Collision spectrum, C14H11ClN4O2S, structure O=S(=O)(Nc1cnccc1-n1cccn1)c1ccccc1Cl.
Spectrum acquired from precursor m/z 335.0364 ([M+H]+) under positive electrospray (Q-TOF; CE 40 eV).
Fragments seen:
104.0375 | 0.03; 132.0562 | 0.06; 133.0640 | 0.37; 159.0670 | 1.00
